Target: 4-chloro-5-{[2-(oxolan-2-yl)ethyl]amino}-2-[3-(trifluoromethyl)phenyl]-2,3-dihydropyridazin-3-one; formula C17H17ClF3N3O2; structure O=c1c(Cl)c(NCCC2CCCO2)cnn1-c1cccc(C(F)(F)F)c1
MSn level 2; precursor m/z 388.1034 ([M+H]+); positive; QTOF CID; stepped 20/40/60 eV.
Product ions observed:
ABUNDANT [> 30 %]: 302.031 [C12H8ClF3N3O+] / 388.104 [C17H18ClF3N3O2+] | LESS ABUNDANT [5–30 %]: 145.027 [C7H4F3+] / 160.038 / 270.024 [C11H7ClF2N3O+] / 282.024 [C12H7ClF2N3O+] / 290.030 [C11H8ClF3N3O+] | LOW ABUNDANCE [≤ 5 %]: 79.054 [C6H7+] / 81.070 [C6H9+] / 140.031 / 173.033
Ion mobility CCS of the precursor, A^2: 188.2
